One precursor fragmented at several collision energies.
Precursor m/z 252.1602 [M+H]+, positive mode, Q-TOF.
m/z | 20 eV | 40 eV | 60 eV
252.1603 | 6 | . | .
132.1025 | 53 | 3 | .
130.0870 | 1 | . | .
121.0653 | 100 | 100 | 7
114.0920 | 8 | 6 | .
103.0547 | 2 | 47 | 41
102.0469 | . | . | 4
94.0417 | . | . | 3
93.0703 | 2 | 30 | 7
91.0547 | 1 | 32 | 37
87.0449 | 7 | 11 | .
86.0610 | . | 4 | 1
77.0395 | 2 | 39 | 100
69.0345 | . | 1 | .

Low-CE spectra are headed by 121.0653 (C8H9O+); high-CE spectra are headed by 77.0395 (C6H5+).
Formula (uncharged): C14H21NO3
Proposed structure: c1cc(O)cc(C(C)N(CC)CCCC(=O)O)c1
Common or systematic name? 4-{ethyl[1-(3-hydroxyphenyl)ethyl]amino}butanoic acid
